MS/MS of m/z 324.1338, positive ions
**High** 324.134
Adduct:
[M+H]+
Deduce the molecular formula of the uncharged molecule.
C18H17N3O3
Which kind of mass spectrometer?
Orbitrap ID-X
CE:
NCE 20
